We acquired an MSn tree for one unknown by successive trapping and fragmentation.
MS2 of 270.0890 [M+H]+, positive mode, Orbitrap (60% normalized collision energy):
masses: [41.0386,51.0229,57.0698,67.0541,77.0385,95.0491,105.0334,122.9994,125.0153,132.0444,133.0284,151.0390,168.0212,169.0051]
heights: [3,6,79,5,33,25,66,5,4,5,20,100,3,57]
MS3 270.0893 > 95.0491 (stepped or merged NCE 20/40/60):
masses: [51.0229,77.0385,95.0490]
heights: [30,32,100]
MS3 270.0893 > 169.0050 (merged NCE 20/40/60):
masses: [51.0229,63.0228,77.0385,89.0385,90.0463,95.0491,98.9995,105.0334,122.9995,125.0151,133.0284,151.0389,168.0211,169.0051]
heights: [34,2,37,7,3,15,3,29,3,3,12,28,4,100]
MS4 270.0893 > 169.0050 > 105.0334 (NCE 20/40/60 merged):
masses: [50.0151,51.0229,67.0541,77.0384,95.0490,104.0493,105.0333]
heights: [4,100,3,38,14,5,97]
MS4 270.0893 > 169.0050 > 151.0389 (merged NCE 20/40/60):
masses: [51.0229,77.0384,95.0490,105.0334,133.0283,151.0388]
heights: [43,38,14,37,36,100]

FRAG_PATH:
C13H17ClNO3+ -(C7H10ClNO2)-> C6H7O+
C13H17ClNO3+ -(C5H11NO)-> C8H6ClO2+ -(CHClO)-> C7H5O+
formula	C13H16ClNO3
name	2-chloro-5-[(2,2-dimethylpropanamido)methyl]benzoic acid
smiles	O=C(NCc1ccc(Cl)c(C(=O)O)c1)C(C)(C)C
